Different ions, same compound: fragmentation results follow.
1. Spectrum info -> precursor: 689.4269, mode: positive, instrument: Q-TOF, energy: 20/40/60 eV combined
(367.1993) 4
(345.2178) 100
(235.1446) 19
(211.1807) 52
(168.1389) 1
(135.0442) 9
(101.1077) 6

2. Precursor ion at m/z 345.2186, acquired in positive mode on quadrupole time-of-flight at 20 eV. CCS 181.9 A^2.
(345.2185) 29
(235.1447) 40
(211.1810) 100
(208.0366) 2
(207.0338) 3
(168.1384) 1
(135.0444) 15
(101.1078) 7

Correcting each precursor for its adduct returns 344.2098 from 689.4269 as [2M+H]+, 344.2113 from 345.2186 as [M+H]+.
{"formula": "C20H28N2O3", "fragments": "from the [2M+H]+ precursor, 345.2178 C20H29N2O3+; 235.1446 C13H19N2O2+; 211.1807 C12H23N2O+; 135.0442 C8H7O2+; 101.1077 C5H13N2+", "smiles": "Cc1ccc(O)c(C(=O)N2CCCN(C(=O)CC3CCCC3)CC2)c1"}
